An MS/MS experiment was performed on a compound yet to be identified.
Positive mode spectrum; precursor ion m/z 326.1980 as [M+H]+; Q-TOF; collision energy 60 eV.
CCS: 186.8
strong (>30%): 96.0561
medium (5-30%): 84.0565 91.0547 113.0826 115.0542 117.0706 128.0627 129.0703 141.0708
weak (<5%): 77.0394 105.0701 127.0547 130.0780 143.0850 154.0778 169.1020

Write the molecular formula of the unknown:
C18H23N5O
What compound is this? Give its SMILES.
C12CCC(Cc3ccccc3C1)C2NC(=O)NCc1nc(C)n[nH]1
